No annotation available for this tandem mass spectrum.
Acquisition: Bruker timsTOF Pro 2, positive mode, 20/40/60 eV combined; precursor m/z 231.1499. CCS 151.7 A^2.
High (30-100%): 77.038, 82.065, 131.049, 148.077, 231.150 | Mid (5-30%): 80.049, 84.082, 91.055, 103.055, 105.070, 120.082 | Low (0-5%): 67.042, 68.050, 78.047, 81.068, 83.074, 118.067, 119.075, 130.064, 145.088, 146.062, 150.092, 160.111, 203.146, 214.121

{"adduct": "[M+H-CH3OH]+", "neutral_mass": "262.1681", "diagnostic_ions": "91.055 = benzyl/tropylium; 84.082 = tetrahydropyridinium (piperidine type); 77.038 = phenyl", "formula": "C15H22N2O2", "groups": "amide; methoxy; secondary amine; benzene ring; piperidine", "smiles": "COCc1cccc(CC(=O)NC2CCNCC2)c1", "name": "2-[3-(methoxymethyl)phenyl]-N-(piperidin-4-yl)acetamide"}
